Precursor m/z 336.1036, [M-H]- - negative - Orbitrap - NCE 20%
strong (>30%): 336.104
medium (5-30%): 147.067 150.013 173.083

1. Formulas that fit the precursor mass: C7H19Cl2F2N9 (+0.1 ppm), C16H15N7S (-0.3 ppm), C20H16FNO3 (-1.6 ppm), C15H19N3O4S (+3.7 ppm), C14H21ClFNO5 (+4.9 ppm); 34 CHNOPSFCl formulas within 5 ppm
2. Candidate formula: C16H15N7S
3. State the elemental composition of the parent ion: C16H14N7S-
4. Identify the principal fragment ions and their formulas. 173.083 C9H9N4-, 150.013 C6H4N3S-, 147.067 C7H7N4-
5. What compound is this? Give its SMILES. c1(N2CC(Nc3cc(C)nc4ccnn34)C2)ncnc2ccsc12
6. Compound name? N-{5-methylpyrazolo[1,5-a]pyrimidin-7-yl}-1-{thieno[3,2-d]pyrimidin-4-yl}azetidin-3-amine
